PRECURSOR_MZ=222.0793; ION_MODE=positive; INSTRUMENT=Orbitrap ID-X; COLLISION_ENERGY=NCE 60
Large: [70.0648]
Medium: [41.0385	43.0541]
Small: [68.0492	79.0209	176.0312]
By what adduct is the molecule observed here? [M+H]+. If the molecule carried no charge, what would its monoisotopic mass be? 221.0722. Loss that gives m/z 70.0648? C4H8O4S. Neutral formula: C8H15NO4S. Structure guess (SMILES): CCCS(=O)(=O)N1CCCC1C(=O)O.
